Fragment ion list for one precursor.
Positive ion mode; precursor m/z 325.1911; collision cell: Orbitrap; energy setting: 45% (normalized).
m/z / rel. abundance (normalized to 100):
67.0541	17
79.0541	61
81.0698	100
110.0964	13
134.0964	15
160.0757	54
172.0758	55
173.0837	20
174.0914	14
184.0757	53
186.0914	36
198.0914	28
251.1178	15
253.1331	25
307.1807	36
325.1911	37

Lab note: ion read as [M+H]+, so M = 325.1911 - 1.0073 = 324.1838 Da.
With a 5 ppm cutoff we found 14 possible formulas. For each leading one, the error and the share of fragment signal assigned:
C20H24N2O2 +0.1 ppm, 100%
C10H22F2N8O2 +1.4 ppm, 87%
C15H25ClN6 +2.8 ppm, 89%
Peak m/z 307.1807 is consistent with C20H23N2O+, a subformula of C20H24N2O2 but not of C15H25ClN6.
Formula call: C20H24N2O2 | +0.1 ppm | RDBE 10
The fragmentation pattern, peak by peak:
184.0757 C12H10NO+, loss of C8H15NO
172.0758 C11H10NO+, loss of C9H15NO
160.0757 C10H10NO+, loss of C10H15NO
81.0698 C6H9+, loss of C14H16N2O2
79.0541 C6H7+, loss of C14H18N2O2
The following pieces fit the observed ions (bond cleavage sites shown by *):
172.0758 *C(*)c1ccnc2ccc(OC)cc12
160.0757 *c1ccnc2ccc(OC)cc12
ID: c12ccc(OC)cc1c(C(O)C1CC3CCN1CC3C=C)ccn2  FORMULA: C20H24N2O2
Biosynthetic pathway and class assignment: Alkaloids > Tryptophan alkaloids
